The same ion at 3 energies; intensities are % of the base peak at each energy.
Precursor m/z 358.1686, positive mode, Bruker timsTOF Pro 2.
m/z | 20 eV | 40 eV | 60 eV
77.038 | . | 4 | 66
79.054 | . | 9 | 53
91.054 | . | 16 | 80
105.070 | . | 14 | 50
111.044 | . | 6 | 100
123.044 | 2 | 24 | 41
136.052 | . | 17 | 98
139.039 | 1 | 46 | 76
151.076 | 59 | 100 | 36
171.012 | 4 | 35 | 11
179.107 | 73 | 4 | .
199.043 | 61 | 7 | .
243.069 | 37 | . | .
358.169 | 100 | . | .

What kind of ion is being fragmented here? [M+H]+
Elemental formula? C17H27NO5S
Any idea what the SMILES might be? CCOc1cc(S(=O)(=O)N2CC(C)OC(C)C2)c(OCC)cc1C
